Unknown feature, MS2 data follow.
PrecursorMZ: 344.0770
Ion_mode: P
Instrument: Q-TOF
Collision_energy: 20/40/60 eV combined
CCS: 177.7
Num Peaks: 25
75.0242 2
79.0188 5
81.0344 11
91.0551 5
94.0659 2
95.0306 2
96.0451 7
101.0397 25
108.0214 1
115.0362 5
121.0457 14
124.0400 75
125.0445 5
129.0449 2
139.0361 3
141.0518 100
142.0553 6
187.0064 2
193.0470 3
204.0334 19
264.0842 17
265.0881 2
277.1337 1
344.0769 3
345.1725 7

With [M+H]+ as the ion type, we get M = 344.0770 - 1.0073 = 343.0697.
94 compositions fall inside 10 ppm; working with C15H15F2NO4S (+2.2 ppm; RDBE 8).
Taking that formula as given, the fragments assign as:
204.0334 C7H10NO4S+, loss of C8H6F2
141.0518 C8H7F2+, loss of C7H9NO4S
139.0361 C8H5F2+, loss of C7H11NO4S
115.0362 C6H5F2+, loss of C9H11NO4S
Rough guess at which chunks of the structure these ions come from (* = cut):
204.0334 *NC(=O)c1ccc(CS(C)(=O)=O)o1
141.0518 *C(C)c1ccc(F)c(F)c1
139.0361 *C(C)c1ccc(F)c(F)c1
115.0362 *c1ccc(F)c(F)c1
Structure: CC(NC(=O)c1ccc(CS(C)(=O)=O)o1)c1ccc(F)c(F)c1 (C15H15F2NO4S).
